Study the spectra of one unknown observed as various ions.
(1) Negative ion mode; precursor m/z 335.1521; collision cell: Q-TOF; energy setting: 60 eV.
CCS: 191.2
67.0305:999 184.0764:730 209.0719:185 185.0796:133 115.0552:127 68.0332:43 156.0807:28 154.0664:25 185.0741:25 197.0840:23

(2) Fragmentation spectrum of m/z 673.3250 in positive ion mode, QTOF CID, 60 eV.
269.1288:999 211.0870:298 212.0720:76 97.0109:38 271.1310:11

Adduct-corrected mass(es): 336.1594 from 335.1521 as [M-H]-; 336.1589 from 673.3250 as [2M+H]+.
Formula	C19H20N4O2
Fragments	from the [2M+H]+ precursor, 269.1288 C16H17N2O2+, 212.0720 C13H10NO2+, 211.0870 C13H11N2O+
Smiles	Cc1cccc(-c2ccc(C(=O)NC(C)Cn3ccnc3)c(=O)[nH]2)c1
